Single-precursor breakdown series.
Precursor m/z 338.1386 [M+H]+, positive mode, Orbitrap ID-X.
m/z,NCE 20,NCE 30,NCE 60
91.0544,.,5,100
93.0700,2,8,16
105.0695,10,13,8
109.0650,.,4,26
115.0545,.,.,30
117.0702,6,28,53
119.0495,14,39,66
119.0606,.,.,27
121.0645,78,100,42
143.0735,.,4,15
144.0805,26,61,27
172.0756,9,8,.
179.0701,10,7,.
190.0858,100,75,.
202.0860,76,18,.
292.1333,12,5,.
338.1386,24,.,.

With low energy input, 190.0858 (C11H12NO2+) is the prominent product ion; with high energy input, 91.0544 (C7H7+) is.
{"formula": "C20H19NO4", "smiles": "c1(COC(=O)COc2ccccc2C)cc(-c2ccc(C)cc2)on1"}
